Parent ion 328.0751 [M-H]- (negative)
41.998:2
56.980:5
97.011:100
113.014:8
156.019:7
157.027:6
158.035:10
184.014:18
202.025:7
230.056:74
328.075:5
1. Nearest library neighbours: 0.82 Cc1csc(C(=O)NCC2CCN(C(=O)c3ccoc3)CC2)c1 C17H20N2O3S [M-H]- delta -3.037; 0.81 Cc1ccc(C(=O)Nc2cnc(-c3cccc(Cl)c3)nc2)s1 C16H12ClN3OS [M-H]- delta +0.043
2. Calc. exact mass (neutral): 329.0834
3. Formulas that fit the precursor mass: C11H16ClN7OS (-0.5 ppm), C16H15N3O3S (-3.1 ppm), C9H20N3O6PS (+4.1 ppm), C14H14F3N3OS (+4.3 ppm); 35 CHNOPSFCl formulas within 5 ppm
4. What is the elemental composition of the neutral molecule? C16H15N3O3S
5. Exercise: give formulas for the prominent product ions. 230.056 C11H8N3O3-; 184.014 C9H2N3O2-; 158.035 C8H4N3O-; 113.014 C7HN2-; 97.011 C5H5S-
6. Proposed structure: CCOC(=O)c1cnn2ccc(NC(=O)c3cc(C)cs3)cc12
7. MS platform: Orbitrap ID-X
8. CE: NCE 45
